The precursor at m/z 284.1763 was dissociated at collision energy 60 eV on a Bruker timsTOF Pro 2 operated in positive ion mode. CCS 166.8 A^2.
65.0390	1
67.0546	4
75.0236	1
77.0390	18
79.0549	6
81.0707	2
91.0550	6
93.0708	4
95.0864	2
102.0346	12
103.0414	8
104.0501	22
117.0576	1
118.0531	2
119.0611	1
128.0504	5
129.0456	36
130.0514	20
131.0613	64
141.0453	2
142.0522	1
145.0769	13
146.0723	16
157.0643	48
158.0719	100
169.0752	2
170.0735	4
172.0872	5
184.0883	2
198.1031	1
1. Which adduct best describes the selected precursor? [M+H]+
2. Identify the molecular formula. C17H21N3O
3. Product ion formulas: 158.0719 C9H8N3+, 131.0613 C8H7N2+, 130.0514 C8H6N2+, 129.0456 C8H5N2+, 77.0390 C6H5+
4. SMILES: OC1CCN(c2ncnc3ccccc23)C2CCCCC12
